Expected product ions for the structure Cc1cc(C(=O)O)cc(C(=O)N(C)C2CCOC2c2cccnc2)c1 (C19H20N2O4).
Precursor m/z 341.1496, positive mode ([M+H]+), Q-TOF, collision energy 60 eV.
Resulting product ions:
Ion m/z	abundance
148.076	100
131.050	62
77.039	54
135.044	54
80.050	51
130.066	42
79.055	37
103.055	33
163.040	31
79.042	28
121.065	23
91.055	23
